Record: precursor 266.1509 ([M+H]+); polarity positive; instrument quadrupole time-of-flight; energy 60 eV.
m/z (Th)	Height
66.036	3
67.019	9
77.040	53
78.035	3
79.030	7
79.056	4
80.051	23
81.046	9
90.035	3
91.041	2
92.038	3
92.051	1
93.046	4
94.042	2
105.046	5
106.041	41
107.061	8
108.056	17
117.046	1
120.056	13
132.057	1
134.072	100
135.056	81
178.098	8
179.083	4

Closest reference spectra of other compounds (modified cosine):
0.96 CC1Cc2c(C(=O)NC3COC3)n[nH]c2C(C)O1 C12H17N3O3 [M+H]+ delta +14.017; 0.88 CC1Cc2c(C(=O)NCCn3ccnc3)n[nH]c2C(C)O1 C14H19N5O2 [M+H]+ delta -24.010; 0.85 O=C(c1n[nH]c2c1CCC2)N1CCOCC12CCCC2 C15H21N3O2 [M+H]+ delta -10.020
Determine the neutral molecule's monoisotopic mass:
265.1426
Formula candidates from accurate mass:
C10H20FN3O4 (-0.6 ppm), C12H24ClNO3 (-3.2 ppm), C13H19N3O3 (+3.7 ppm); 11 CHNOPSFCl formulas within 10 ppm
Identify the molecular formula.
C13H19N3O3
Determine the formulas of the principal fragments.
135.056 C7H7N2O+, 134.072 C7H8N3+, 120.056 C6H6N3+, 108.056 C5H6N3+, 106.041 C5H4N3+, 81.046 C4H5N2+, 80.051 C5H6N+, 67.019 C4H3O+
Canonical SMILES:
CC1Cc2c(C(=O)NC3(C)COC3)n[nH]c2C(C)O1
